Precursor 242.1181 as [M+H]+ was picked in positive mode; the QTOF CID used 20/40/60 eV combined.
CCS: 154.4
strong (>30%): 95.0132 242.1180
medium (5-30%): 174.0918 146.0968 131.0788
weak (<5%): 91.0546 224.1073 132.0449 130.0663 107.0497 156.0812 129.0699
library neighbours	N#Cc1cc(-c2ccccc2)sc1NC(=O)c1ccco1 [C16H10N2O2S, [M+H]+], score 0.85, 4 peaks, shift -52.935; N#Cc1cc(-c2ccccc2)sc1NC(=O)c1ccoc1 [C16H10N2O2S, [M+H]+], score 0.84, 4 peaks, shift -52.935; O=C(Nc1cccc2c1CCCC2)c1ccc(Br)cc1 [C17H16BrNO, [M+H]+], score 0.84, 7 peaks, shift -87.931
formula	C15H15NO2
fragments	224.1073 C15H14NO+, 174.0918 C11H12NO+, 146.0968 C10H12N+, 132.0449 C8H6NO+, 130.0663 C9H8N+, 95.0132 C5H3O2+, 91.0546 C7H7+
smiles	O=C(Nc1cccc2c1CCCC2)c1ccoc1
